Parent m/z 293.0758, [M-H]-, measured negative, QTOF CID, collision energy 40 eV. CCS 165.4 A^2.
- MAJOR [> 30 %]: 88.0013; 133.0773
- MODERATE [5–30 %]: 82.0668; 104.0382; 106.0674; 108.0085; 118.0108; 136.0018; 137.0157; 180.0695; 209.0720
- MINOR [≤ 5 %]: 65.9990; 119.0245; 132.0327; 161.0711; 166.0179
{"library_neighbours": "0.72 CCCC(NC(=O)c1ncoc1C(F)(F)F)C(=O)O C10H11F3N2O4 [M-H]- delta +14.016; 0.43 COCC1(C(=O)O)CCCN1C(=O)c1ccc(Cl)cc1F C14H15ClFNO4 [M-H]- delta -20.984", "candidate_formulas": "C11H13F3N2O4 (+1.1 ppm), C6H17ClF2N6OS (-3.5 ppm), C11H14ClF3N4 (-9.6 ppm); 50 CHNOPSFCl formulas within 10 ppm", "formula": "C11H13F3N2O4", "rdbe": "5", "groups": "carboxylic acid, amide, trifluoromethyl", "smiles": "CCCCC(NC(=O)c1ncoc1C(F)(F)F)C(=O)O"}
